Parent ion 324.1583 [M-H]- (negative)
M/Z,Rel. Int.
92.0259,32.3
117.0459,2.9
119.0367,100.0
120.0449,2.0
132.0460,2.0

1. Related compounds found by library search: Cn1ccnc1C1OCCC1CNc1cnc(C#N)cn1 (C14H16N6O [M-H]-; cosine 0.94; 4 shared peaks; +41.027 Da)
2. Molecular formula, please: C16H19N7O
3. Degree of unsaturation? 11
4. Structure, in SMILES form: Cc1c(C2C(CNc3nccnc3C#N)CC(=O)N2C)cnn1C
5. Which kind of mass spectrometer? Bruker timsTOF Pro 2
6. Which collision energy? 60 eV
7. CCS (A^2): 178.3
